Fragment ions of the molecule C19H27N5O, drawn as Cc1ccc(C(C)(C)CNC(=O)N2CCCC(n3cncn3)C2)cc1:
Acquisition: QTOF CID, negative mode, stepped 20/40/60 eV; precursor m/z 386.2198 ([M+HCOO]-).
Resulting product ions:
m/z = 68.0246 ab = 100 | m/z = 340.2017 ab = 33 | m/z = 340.2094 ab = 98 | m/z = 340.2267 ab = 18
